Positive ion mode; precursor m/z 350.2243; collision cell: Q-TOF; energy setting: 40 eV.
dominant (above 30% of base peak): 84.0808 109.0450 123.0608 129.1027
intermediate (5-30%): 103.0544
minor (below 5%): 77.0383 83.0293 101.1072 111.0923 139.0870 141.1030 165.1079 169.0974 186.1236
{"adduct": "[M+H]+", "candidate_formulas": "C12H28FN9S (-0.6 ppm), C19H28FN3O2 (+1.3 ppm), C9H26F3N9O2 (+2.5 ppm), C14H29ClFN7 (+3.8 ppm); 21 CHNOPSFCl formulas within 10 ppm", "formula": "C19H28FN3O2", "diagnostic_ions": "109.0450 = fluorobenzyl", "groups": "amide, lactam, secondary amine, benzene ring, aryl fluoride", "smiles": "CC(C)(C)C(NCC(=O)NC1CCCCNC1=O)c1cccc(F)c1"}
